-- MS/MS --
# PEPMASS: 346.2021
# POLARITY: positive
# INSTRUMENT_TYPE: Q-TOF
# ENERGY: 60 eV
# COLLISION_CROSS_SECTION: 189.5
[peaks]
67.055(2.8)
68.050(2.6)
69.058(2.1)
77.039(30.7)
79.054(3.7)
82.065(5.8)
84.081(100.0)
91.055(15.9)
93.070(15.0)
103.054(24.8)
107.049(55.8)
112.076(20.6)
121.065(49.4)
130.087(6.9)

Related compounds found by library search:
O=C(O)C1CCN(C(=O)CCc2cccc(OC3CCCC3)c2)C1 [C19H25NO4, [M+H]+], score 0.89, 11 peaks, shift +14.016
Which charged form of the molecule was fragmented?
[M+H]+
Identify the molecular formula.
C20H27NO4
What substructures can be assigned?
carboxylic acid; amide; benzene ring; pyrrolidine
Putative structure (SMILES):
CC1(C(=O)O)CCN(C(=O)CCc2cccc(OC3CCCC3)c2)C1
Compound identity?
1-{3-[3-(cyclopentyloxy)phenyl]propanoyl}-3-methylpyrrolidine-3-carboxylic acid
